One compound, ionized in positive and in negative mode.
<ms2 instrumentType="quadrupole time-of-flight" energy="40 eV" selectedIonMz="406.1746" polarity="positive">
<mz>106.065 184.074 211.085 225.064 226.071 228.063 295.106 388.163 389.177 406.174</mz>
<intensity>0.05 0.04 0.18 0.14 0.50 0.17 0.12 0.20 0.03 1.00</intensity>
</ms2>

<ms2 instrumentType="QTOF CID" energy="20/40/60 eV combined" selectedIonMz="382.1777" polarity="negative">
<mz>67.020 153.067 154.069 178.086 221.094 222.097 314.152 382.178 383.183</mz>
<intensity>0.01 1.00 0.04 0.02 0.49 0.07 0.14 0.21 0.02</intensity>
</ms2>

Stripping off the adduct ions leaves 383.1854 from 406.1746 as [M+Na]+, 383.1850 from 382.1777 as [M-H]-.
FORMULA	C21H25N3O4
FRAGMENTS	from the [M+Na]+ precursor, 388.163 C21H23N3NaO3+, 228.063 C11H11NNaO3+, 226.071 C11H11N2NaO2+, 225.064 C11H10N2NaO2+, 211.085 C11H12N2NaO+
SMILES	CCNC(=O)c1ccc(CNC(=O)C2CCCCN2C(=O)c2ccco2)cc1
